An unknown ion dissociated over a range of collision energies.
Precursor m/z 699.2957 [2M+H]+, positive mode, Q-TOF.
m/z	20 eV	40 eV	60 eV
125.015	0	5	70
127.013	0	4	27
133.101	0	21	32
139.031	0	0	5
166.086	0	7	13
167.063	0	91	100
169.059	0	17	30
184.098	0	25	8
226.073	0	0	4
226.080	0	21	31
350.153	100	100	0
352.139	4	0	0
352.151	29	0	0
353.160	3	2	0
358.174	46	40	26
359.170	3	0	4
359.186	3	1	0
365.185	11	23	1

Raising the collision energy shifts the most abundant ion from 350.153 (C19H25ClNO3+) to 167.063 (C10H12Cl+).
{"formula": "C19H24ClNO3", "smiles": "C(NC(=O)C1CC2(CC(C(=O)O)C2)C1)(c1ccc(Cl)cc1)C(C)C"}
